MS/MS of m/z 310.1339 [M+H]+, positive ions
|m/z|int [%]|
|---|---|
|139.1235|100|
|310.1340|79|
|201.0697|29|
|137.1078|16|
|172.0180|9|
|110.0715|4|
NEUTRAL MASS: 309.1259
CANDIDATE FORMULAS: C13H19N5O2S (+2.2 ppm), C11H24N3O3PS (-3.2 ppm), C12H21ClFN3O3 (+3.5 ppm), C7H19ClF3N7O (-8.2 ppm); 33 CHNOPSFCl formulas within 10 ppm
FORMULA: C13H19N5O2S
PRECURSOR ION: C13H20N5O2S+
FRAGMENTS: 201.0697 C8H13N2O2S+, 139.1235 C8H15N2+, 137.1078 C8H13N2+, 110.0715 C5H8N3+
RDBE: 7
GROUPS: sulfonamide, pyrazole, pyrimidine
SMILES: n1c(CC)c(S(=O)(=O)Nc2nccc(C)n2)c(CC)n1C
INSTRUMENT: Bruker timsTOF Pro 2
COLLISION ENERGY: 20 eV
CCS: 170.6
